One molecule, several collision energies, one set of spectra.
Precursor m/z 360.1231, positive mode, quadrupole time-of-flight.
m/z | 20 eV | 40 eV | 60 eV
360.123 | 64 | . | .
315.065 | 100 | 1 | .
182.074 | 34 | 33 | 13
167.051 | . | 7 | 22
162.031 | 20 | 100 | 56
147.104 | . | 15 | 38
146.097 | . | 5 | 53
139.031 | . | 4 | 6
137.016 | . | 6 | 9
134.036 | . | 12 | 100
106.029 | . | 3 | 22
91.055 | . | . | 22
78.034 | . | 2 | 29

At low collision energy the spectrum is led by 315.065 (C15H12ClN4O2+); at high energy, 134.036 (C6H4N3O+) takes over.
Which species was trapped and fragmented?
[M+H]+
Peak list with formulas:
315.065 C15H12ClN4O2+; 182.074 C10H13ClN+; 162.031 C7H4N3O2+; 147.104 C10H13N+; 146.097 C10H12N+; 134.036 C6H4N3O+; 91.055 C7H7+
Formula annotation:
C17H18ClN5O2
Molecular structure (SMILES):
n12cc(C(=O)NC(CN(C)C)c3ccc(Cl)cc3)ccc1n[nH]c2=O
Annotated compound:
N-[1-(4-chlorophenyl)-2-(dimethylamino)ethyl]-3-oxo-2H,3H-[1,2,4]triazolo[4,3-a]pyridine-6-carboxamide
